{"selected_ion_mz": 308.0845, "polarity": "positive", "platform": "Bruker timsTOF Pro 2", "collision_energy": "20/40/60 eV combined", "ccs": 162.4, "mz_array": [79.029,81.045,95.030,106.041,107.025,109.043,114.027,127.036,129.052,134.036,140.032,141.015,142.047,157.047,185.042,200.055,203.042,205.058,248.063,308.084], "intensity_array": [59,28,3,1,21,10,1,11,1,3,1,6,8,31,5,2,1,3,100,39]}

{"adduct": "[M+H]+", "formula": "C14H11F2N3O3", "groups": "ester; amide; methoxy; benzene ring; aryl fluoride", "smiles": "COC(=O)C(NC(=O)c1cnccn1)c1cc(F)ccc1F"}
